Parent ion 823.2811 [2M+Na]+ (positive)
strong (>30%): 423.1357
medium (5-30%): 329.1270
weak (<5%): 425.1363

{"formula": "C21H24N2O4S", "instrument": "Bruker timsTOF Pro 2", "collision_energy": "60 eV", "ccs": "278.1"}
